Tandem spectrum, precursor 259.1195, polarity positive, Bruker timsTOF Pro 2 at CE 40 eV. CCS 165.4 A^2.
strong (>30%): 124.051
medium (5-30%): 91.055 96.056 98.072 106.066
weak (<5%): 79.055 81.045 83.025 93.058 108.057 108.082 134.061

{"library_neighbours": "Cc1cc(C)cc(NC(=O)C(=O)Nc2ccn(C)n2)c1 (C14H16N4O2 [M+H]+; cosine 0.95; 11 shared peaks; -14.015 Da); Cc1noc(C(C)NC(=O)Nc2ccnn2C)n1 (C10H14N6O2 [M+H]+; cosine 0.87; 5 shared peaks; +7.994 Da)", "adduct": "[M+H]+", "neutral_mass": "258.1117", "formula": "C13H14N4O2", "fragments": "124.051 C5H6N3O+, 96.056 C4H6N3+, 91.055 C7H7+", "smiles": "c1(NC(=O)C(=O)Nc2cccc(C)c2)ccn(C)n1"}
